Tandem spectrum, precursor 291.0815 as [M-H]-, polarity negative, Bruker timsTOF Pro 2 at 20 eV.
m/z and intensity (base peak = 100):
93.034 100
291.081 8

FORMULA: C14H16N2O3S
NAME: N-(2-phenoxypropyl)pyridine-3-sulfonamide
SMILES: CC(CNS(=O)(=O)c1cccnc1)Oc1ccccc1
